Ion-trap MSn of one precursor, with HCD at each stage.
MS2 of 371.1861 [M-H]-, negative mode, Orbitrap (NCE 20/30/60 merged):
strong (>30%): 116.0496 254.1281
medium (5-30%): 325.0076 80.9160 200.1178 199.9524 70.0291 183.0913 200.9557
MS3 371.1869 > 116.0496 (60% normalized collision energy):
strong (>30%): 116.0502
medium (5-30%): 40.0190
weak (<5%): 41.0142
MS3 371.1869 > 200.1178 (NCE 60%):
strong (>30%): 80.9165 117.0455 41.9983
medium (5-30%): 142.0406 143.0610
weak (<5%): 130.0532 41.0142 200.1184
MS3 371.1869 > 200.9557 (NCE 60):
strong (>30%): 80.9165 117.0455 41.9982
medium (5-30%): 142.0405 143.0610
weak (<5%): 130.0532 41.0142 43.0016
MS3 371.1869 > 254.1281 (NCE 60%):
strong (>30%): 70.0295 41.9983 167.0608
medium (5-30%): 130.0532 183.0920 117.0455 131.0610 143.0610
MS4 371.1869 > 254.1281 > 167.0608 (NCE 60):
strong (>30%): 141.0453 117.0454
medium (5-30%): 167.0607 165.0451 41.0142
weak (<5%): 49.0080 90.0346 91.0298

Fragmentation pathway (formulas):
C23H23N4O- -(C15H17N3O)-> C8H6N-
C23H23N4O- -(C11H9NO)-> C12H14N3-
C23H23N4O- -(C8H7N)-> C15H16N3O- -(C4H9NO)-> C11H7N2-
Question: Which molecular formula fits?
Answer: C23H24N4O
Question: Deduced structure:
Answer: O=C(CCn1ccc2ccccc21)N1CCCCC1c1nc2ccccc2[nH]1
